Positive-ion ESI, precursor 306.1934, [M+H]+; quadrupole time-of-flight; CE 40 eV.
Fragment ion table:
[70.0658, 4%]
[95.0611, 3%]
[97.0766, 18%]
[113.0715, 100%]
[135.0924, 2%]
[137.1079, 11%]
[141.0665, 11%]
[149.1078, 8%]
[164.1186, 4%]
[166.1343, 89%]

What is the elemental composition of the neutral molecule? C15H23N5O2
Enter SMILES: Cc1cc(C2CCCN(C(=O)CN3CCCNC3=O)C2)[nH]n1
